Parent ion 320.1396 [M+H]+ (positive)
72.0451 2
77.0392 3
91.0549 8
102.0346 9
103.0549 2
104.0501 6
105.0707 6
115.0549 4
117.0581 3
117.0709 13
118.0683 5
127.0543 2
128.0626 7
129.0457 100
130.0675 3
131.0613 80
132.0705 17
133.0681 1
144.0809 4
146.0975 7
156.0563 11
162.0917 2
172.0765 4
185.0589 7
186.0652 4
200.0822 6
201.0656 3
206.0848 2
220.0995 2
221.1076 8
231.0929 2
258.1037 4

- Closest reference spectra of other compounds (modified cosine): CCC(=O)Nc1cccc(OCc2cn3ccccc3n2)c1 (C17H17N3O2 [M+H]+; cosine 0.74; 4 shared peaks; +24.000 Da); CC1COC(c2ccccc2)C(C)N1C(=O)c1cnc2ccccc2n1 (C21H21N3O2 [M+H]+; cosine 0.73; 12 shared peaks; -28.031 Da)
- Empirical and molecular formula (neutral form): C19H17N3O2
- Which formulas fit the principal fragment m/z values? 131.0613 C8H7N2+, 129.0457 C8H5N2+, 117.0709 C9H9+
- Structure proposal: c1cccc(C2CN(C(=O)c3cnc4ccccc4n3)CCO2)c1
- MS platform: Bruker timsTOF Pro 2
- Collision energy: 40 eV
- Collision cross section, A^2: 175.4
